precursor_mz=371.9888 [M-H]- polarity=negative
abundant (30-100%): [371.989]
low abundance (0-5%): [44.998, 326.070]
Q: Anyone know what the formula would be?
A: C17H12INO
Q: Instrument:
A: Orbitrap ID-X
Q: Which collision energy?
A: NCE 20%
